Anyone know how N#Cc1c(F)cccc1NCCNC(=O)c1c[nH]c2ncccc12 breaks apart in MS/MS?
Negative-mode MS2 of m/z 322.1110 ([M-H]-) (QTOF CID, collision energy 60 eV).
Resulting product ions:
1) 117.0451   100
2) 135.0359   52
3) 142.0408   22
4) 115.0294   21
5) 120.0251   21
6) 88.0193   4
7) 178.0775   3
8) 114.0219   3
9) 156.0554   3
10) 149.0512   2
Collision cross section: 176.8
